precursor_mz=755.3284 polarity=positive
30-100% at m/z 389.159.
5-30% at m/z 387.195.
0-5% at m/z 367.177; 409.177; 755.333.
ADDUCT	[2M+Na]+
FORMULA	C20H22N4O3
INSTRUMENT	Bruker timsTOF Pro 2
COLLISION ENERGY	20 eV
CCS	267.9
